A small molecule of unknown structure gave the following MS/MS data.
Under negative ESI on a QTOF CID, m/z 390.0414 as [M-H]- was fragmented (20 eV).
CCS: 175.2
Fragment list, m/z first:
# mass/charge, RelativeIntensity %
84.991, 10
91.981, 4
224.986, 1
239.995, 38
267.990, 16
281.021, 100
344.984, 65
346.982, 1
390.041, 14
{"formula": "C11H16F3N3O5S2", "groups": "sulfonamide; benzene ring; trifluoromethyl", "smiles": "CN(C)S(=O)(=O)NCCNS(=O)(=O)c1ccccc1OC(F)(F)F"}
